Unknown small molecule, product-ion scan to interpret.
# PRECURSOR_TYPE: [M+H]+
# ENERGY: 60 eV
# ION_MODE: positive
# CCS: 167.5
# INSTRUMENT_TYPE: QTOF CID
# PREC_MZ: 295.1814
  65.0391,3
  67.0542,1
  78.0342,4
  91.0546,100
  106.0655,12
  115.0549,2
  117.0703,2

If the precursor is [M+H]+, then M = 295.1814 - 1.0073 = 294.1741 Da.
Formula: C19H22N2O, +3.1 ppm, RDBE 10 (one of 14 candidates at 10 ppm).
Peak-by-peak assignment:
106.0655 C7H8N+, loss of C12H15NO
91.0546 C7H7+, loss of C12H16N2O; benzyl/tropylium
78.0342 C5H4N+, loss of C14H19NO
65.0391 C5H5+, loss of C14H18N2O
The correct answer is 1-benzyl-N-[2-(pyridin-2-yl)ethyl]cyclobutane-1-carboxamide, C19H22N2O, SMILES O=C(NCCc1ccccn1)C1(Cc2ccccc2)CCC1.
